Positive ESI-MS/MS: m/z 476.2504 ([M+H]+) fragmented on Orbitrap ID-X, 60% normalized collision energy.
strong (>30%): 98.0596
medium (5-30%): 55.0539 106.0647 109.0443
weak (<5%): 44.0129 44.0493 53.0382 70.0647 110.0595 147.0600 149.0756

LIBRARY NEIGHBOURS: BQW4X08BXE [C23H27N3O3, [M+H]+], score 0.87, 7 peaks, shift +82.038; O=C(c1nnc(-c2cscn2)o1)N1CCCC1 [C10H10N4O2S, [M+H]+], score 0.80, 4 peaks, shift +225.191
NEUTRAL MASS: 475.2435
FORMULA: C29H31F2N3O
PRECURSOR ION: C29H32F2N3O+
FRAGMENTS: 106.0647 C7H8N+, 98.0596 C5H8NO+, 55.0539 C4H7+
CLASS: Benzene and substituted derivatives / Diphenylmethanes
NAME: Fluspirilene
SMILES: c1(C(CCCN2CCC3(CC2)C(=O)NCN3c2ccccc2)c2ccc(F)cc2)ccc(F)cc1
